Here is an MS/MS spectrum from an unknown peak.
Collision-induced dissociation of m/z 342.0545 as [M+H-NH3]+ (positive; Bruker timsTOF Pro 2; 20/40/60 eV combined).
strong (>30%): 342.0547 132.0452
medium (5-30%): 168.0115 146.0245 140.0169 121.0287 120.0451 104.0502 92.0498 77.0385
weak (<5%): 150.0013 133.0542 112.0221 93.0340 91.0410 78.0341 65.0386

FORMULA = C16H14N4O4S
SMILES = C(=O)(CN1C=Nc2ccccc2S1(=O)=O)Nc1ccc(C(N)=O)cc1
